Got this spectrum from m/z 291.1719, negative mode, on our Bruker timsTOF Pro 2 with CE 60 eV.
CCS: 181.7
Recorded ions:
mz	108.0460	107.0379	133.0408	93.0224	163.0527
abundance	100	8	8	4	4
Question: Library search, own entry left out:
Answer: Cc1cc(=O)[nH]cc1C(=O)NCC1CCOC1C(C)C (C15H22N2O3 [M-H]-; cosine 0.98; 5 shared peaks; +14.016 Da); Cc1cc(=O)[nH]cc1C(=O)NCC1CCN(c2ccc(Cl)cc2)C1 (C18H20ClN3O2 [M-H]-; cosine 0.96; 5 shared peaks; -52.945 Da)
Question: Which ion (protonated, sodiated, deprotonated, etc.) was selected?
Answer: [M-H]-
Question: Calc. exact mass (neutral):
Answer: 292.1787
Question: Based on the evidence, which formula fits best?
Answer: C16H24N2O3
Question: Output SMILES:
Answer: Cc1cc(=O)[nH]cc1C(=O)NCC1CCOC1C(C)(C)C
